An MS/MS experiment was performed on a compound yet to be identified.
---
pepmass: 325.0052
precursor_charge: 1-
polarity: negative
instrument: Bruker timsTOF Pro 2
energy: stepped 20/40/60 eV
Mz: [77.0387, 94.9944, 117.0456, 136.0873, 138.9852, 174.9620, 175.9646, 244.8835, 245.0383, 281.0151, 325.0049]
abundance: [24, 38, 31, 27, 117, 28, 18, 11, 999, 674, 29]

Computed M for [M-H]-: 325.0052 + 1.0073 = 326.0125
Of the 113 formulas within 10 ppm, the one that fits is C13H11ClN2O4S (-1.0 ppm, RDBE 9).
Sub-formulas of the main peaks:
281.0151 C12H10ClN2O2S-, loss of carbon dioxide (CO2)
245.0383 C12H9N2O2S-, loss of CHClO2
138.9852 C6H3O2S-, loss of C7H7ClN2O2
Observed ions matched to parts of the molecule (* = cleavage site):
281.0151 *c1cc(S(=O)(=O)NCc2ccccn2)ccc1Cl
245.0383 *c1ccc(S(=O)(=O)NCc2ccccn2)cc1*
Verdict: 2-chloro-5-{[(pyridin-2-yl)methyl]sulfamoyl}benzoic acid, formula C13H11ClN2O4S, SMILES O=C(O)c1cc(S(=O)(=O)NCc2ccccn2)ccc1Cl.
Exact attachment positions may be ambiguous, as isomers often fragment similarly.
